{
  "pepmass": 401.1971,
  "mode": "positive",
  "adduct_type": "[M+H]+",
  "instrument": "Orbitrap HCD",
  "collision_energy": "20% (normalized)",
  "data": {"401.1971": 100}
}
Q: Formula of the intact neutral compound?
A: C24H24N4O2
